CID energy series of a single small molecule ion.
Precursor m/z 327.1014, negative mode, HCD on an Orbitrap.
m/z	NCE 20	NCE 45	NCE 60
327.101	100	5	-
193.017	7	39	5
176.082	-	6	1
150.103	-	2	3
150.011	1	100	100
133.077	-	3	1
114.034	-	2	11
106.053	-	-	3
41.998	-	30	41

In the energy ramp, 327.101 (C17H16ClN4O-) starts as the base peak and 150.011 (C8H5ClN-) ends as it.
{"adduct": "[M-H]-", "fragments": "193.017 C9H6ClN2O-; 150.011 C8H5ClN-; 114.034 C8H4N-; 41.998 CNO-", "formula": "C17H17ClN4O", "name": "5-chloro-2-[2-(1H-imidazol-2-yl)piperidine-1-carbonyl]-1H-indole", "smiles": "O=C(c1cc2cc(Cl)ccc2[nH]1)N1CCCCC1c1ncc[nH]1"}
